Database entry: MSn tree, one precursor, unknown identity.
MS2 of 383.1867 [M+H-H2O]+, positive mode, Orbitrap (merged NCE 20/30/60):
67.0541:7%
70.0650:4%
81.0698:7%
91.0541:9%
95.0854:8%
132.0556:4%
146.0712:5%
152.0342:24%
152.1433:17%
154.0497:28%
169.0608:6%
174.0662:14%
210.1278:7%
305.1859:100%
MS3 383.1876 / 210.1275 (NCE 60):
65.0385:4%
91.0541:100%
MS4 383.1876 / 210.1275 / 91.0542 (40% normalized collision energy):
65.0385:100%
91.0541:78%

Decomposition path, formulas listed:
C24H23N4O+, minus C9H7N3O gives C15H16N+, minus C8H9N gives C7H7+
- Elemental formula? C24H24N4O2
- Any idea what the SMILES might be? O=C(CCc1nc2ncccc2[nH]1)N(Cc1ccccc1)CC(O)c1ccccc1
